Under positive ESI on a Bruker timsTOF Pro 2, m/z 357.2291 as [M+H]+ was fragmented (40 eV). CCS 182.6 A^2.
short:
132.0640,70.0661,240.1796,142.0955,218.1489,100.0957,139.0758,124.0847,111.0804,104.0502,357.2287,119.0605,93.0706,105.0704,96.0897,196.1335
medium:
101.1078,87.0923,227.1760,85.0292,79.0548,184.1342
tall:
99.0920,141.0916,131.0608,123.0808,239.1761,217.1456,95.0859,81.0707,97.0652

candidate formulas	C20H28N4O2 (+1.7 ppm), C17H34F2O3S (+6.0 ppm), C14H33ClN4O4 (+7.8 ppm); 36 CHNOPSFCl formulas within 10 ppm
formula	C20H28N4O2
smiles	c1ccc2nc(CN3CCN(C(=O)CCC4CCCCO4)CC3)[nH]c2c1
